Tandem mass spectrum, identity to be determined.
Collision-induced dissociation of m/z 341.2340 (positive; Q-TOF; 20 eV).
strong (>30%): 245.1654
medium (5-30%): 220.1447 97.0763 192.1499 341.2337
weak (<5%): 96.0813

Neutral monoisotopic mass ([M+H]+): 341.2340 - 1.0073 = 340.2267 Da
Mass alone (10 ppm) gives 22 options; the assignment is C20H28N4O, error +1.2 ppm, RDBE 9.
Can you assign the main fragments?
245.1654 C15H21N2O+, loss of C5H8N2
220.1447 C12H18N3O+, loss of C8H11N
192.1499 C11H18N3+, loss of C9H11NO
97.0763 C5H9N2+, loss of C15H20N2O
Hence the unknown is CCn1ccnc1C1CCCCN1CC(=O)NCc1ccc(C)cc1, corresponding to C20H28N4O.
Stereochemistry: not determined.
